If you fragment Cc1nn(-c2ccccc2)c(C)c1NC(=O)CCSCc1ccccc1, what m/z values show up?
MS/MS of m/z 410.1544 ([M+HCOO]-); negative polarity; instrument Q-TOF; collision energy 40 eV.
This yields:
mass	Intensity
240.123	0.27
240.113	0.66
123.027	1.00
122.023	0.19
CCS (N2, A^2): 208.1
